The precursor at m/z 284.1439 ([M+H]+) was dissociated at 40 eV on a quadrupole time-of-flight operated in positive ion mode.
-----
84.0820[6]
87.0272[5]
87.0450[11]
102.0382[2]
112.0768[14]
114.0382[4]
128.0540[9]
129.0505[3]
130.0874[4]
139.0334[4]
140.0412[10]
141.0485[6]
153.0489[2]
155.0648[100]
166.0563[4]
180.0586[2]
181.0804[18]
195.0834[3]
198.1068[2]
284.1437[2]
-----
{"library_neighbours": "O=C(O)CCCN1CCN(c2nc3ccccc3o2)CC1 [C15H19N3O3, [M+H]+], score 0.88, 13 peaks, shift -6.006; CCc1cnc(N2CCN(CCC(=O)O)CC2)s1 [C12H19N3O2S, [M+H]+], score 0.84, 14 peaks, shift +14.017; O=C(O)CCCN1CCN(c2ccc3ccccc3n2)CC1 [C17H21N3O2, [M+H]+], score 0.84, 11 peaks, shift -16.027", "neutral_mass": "283.1354", "candidate_formulas": "C10H20ClF2N5 (-3.2 ppm), C13H21N3O2S (+4.2 ppm), C8H22ClN7S (+7.2 ppm); 20 CHNOPSFCl formulas within 10 ppm", "formula": "C13H21N3O2S", "fragments": "181.0804 C9H13N2S+; 166.0563 C8H10N2S+; 155.0648 C7H11N2S+; 141.0485 C6H9N2S+; 140.0412 C6H8N2S+; 112.0768 C6H10NO+; 87.0450 C4H7O2+; 84.0820 C5H10N+", "smiles": "CCc1cnc(N2CCN(CCCC(=O)O)CC2)s1"}
